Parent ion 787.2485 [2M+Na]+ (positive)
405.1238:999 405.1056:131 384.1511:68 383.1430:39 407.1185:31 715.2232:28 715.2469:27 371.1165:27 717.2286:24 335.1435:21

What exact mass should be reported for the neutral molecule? 382.1304. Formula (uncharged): C19H18F4N2O2. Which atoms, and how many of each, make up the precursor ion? C38H36F8N4NaO4+. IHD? 10. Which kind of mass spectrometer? Bruker timsTOF Pro 2. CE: 20 eV. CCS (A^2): 254.6.
